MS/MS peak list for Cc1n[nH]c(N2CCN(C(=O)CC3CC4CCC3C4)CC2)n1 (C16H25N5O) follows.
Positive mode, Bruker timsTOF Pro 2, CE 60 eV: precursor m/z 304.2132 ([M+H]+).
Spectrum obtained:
big peaks: m/z 125.0826
mid-size peaks: m/z 67.0548; 81.0705; 82.0407; 95.0860; 99.0671; 109.1016; 168.1247
small peaks: m/z 70.0653; 79.0549; 91.0548; 109.0516; 111.0673; 166.1086
